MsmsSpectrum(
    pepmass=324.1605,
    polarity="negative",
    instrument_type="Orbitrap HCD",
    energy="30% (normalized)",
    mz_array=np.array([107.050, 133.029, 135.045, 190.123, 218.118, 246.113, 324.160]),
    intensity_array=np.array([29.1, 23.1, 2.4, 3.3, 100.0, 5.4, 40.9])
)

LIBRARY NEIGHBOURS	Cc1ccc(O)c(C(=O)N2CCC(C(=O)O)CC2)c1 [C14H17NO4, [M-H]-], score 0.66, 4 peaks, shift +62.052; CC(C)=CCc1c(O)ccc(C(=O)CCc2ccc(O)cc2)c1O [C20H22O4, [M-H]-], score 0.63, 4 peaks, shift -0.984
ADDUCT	[M-H]-
NEUTRAL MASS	325.1678
CANDIDATE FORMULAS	C20H23NO3 (-0.1 ppm), C18H25F2NS (+0.6 ppm), C10H21F2N7O3 (+1.2 ppm), C14H29Cl2N3O (-3.0 ppm); 16 CHNOPSFCl formulas within 5 ppm
FORMULA	C20H23NO3
PRECURSOR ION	C20H22NO3-
SMILES	O=C(Cc1ccc(O)cc1)N1CCCC1CC(O)c1ccccc1
